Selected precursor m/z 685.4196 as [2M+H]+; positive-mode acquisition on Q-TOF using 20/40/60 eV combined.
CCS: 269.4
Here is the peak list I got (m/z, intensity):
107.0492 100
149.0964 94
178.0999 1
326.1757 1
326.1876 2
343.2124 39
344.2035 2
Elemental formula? C19H26N4O2. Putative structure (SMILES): CC(C)Oc1ccc(CNC2CCC(=O)NC2c2cnn(C)c2)cc1. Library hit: rac-(5R,6S)-6-(1-methyl-1H-pyrazol-4-yl)-5-({[4-(propan-2-yloxy)phenyl]methyl}amino)piperidin-2-one.
